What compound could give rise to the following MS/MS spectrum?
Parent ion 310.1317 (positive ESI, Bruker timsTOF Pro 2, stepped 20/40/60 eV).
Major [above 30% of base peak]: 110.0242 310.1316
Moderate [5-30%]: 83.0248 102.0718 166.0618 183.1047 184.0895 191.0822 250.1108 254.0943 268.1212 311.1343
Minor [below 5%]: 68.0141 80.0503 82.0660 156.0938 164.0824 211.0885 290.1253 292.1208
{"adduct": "[M+H]+", "precursor_ion": "C13H17FN5O3+", "formula": "C13H16FN5O3", "smiles": "Cc1nnc(N2CC(F)CC2CNC(=O)c2ncoc2C)o1"}
